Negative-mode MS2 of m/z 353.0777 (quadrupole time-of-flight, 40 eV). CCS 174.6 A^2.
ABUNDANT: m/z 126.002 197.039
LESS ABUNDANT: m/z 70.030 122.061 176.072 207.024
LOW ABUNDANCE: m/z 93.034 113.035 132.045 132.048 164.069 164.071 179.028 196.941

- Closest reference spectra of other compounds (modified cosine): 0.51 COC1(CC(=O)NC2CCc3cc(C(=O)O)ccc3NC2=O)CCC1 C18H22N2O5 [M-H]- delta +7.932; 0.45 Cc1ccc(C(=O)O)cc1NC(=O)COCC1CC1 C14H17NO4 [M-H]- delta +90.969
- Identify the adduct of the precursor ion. [M-H]-
- Possible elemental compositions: C16H16F2N2O3S (0.0 ppm), C19H15FN2O2S (+3.2 ppm), C21H13F3O2 (-5.0 ppm), C16H19O7P (-5.3 ppm); 122 CHNOPSFCl formulas within 10 ppm
- Candidate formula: C16H16F2N2O3S
- Assign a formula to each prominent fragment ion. 197.039 C8H9N2O2S-; 176.072 C10H10NO2-; 122.061 C7H8NO-
- Elucidated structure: O=C(CCNC(=O)c1ccsc1)NCc1ccccc1OC(F)F
- Chemical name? N-{[2-(difluoromethoxy)phenyl]methyl}-3-[(thiophen-3-yl)formamido]propanamide
